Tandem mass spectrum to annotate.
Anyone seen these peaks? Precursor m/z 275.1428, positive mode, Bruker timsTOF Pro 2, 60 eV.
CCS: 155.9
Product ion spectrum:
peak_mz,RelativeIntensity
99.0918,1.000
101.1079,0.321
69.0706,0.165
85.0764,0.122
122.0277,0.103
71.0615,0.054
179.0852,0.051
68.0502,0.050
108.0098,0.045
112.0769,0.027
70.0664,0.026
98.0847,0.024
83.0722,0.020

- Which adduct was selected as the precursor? [M+H]+
- Neutral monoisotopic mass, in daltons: 274.1351
- What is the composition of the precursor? C12H23N2O3S+
- Exercise: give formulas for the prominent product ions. 179.0852 C6H15N2O2S+; 122.0277 C3H8NO2S+; 101.1079 C5H13N2+; 99.0918 C5H11N2+; 69.0706 C5H9+; 68.0502 C4H6N+
- Going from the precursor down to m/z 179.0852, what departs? C6H8O
- Chemical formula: C12H22N2O3S
- How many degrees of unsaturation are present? 3
- SMILES: CS(=O)(=O)N1CCCN(C(=O)C2CCCC2)CC1
